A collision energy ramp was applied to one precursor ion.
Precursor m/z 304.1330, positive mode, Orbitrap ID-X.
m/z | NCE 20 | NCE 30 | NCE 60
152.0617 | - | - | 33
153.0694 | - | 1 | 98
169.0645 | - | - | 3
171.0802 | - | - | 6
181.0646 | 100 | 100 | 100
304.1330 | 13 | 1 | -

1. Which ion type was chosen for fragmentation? [M+H-H2O]+
2. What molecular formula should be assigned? C20H19NO3
3. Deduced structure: CC(O)(CNC(=O)c1ccc(-c2ccccc2)cc1)c1ccco1
